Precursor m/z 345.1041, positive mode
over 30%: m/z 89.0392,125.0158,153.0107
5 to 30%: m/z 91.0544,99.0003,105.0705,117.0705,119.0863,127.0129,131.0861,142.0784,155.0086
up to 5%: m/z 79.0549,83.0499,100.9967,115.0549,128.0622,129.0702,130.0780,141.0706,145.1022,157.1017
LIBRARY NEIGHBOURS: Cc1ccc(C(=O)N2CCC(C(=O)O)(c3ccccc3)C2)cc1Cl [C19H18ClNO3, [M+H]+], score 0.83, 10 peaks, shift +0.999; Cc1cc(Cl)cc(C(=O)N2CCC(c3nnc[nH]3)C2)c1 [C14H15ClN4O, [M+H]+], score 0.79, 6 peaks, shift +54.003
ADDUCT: [M+H]+
CANDIDATE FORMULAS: C12H16N4O8 (0.0 ppm), C15H21ClN2O3S (+2.0 ppm), C20H18ClFO2 (-3.2 ppm), C16H19F2O4P (-6.0 ppm); 97 CHNOPSFCl formulas within 10 ppm
FORMULA: C15H21ClN2O3S
FRAGMENTS: 153.0107 C8H6ClO+, 125.0158 C7H6Cl+, 89.0392 C7H5+
DIAGNOSTIC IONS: 125.0158 = chlorobenzyl
SMILES: Cc1ccc(C(=O)N2CCC(S(=O)(=O)NC(C)C)C2)c(Cl)c1
INSTRUMENT: Bruker timsTOF Pro 2
COLLISION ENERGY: 60 eV
CCS: 177.6
